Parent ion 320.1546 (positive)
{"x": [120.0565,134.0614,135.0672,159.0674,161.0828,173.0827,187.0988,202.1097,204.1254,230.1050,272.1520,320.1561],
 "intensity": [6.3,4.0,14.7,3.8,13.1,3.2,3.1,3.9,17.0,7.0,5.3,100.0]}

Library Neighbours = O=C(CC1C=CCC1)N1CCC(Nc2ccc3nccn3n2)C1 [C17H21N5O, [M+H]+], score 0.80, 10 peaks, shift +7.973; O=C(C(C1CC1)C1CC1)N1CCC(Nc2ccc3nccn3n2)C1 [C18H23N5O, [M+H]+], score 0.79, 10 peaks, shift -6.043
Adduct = [M+H]+
Formula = C15H21N5OS
Precursor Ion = C15H22N5OS+
Fragments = 204.1254 C10H14N5+, 161.0828 C8H9N4+, 135.0672 C6H7N4+
Groups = amide, thioether, pyrrolidine, imidazole
Smiles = CSC(C)CC(=O)N1CCC(Nc2ccc3nccn3n2)C1
Instrument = Bruker timsTOF Pro 2
Collision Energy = stepped 20/40/60 eV
Ccs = 175.3
